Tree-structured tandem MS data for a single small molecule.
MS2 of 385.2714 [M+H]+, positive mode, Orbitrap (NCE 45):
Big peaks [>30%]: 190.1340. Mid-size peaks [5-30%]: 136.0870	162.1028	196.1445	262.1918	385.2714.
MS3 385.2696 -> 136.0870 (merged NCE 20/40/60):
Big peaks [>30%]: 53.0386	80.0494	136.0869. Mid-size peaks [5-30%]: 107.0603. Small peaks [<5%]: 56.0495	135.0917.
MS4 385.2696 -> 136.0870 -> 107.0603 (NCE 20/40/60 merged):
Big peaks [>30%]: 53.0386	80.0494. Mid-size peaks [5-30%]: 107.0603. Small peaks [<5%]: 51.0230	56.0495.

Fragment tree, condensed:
C21H33N6O+ -(C14H23N3O)-> C7H10N3+ -(CH3N)-> C6H7N2+
Question: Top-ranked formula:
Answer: C21H32N6O
Question: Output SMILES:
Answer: CCc1cc(N2CCCC(Nc3cc(COC)nc(C(C)(C)C)n3)C2)ncn1
